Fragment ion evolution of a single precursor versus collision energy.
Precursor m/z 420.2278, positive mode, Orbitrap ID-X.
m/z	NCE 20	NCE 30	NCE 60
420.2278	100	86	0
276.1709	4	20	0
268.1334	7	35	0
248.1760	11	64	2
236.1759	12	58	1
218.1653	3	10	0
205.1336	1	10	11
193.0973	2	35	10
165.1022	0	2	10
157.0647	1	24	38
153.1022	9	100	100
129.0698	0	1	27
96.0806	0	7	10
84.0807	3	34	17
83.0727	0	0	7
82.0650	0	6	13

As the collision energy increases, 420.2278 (C25H30N3O3+) gives way to 153.1022 (C8H13N2O+) as the dominant ion.
Adduct	[M+H]+
Fragments	276.1709 C15H22N3O2+, 268.1334 C17H18NO2+, 248.1760 C14H22N3O+, 236.1759 C13H22N3O+, 205.1336 C12H17N2O+, 157.0647 C11H9O+, 153.1022 C8H13N2O+, 129.0698 C10H9+
Formula	C25H29N3O3
Smiles	CC(C)(C)c1ccc(=O)n(C2CCN(C(=O)COc3ccc4ccccc4c3)CC2)n1
